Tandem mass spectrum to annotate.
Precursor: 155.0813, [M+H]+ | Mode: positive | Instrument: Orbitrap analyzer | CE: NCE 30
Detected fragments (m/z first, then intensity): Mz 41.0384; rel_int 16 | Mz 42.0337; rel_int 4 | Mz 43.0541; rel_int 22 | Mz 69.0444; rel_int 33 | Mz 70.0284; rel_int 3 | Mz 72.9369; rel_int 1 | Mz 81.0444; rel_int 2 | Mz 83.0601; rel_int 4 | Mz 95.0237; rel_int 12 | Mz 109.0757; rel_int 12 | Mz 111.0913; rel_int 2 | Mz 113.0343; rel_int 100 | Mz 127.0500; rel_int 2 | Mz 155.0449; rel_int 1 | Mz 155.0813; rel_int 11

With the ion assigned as [M+H]+, the free molecule has mass 155.0813 - 1.0073 = 154.0740.
One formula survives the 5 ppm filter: C7H10N2O2, -1.3 ppm off, RDBE 4.
What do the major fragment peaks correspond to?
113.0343 C4H5N2O2+, loss of propene (C3H6)
109.0757 C6H9N2+, loss of formic acid (or H2O + CO) (CH2O2)
95.0237 C4H3N2O+, loss of C3H8O
83.0601 C4H7N2+, loss of C3H4O2
69.0444 C3H5N2+, loss of C4H6O2
43.0541 C3H7+, loss of C4H4N2O2
41.0384 C3H5+, loss of C4H6N2O2
Assigned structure CCCn1cc(C(=O)O)cn1; molecular formula C7H10N2O2.
